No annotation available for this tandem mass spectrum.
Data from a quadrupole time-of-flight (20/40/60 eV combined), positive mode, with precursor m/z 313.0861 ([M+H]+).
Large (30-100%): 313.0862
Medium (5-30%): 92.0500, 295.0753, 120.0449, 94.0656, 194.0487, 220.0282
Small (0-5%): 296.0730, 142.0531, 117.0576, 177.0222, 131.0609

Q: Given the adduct [M+H]+, what is the neutral mass? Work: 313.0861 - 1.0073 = 312.0788 Da.
Accurate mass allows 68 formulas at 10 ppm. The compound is C16H13ClN4O (+3.3 ppm, 12 rings plus double bonds).
Consistent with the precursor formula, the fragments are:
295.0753 C16H12ClN4+, loss of water (H2O)
220.0282 C10H7ClN3O+, loss of C6H7N
194.0487 C9H9ClN3+, loss of C7H5NO
142.0531 C9H6N2+, loss of C7H8ClN2O
120.0449 C7H6NO+, loss of C9H8ClN3
94.0656 C6H8N+, loss of C10H6ClN3O
92.0500 C6H6N+, loss of C10H8ClN3O
Pieces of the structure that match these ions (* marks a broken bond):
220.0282 *C(=O)Nc1ccn(-c2ccccc2Cl)n1
194.0487 *Nc1ccn(-c2ccccc2Cl)n1
142.0531 *c1ccn(-c2ccccc2*)n1
120.0449 *C(=O)c1cccnc1C
Pretty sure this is Cc1ncccc1C(=O)Nc1ccn(-c2ccccc2Cl)n1 - formula checks out as C16H13ClN4O.
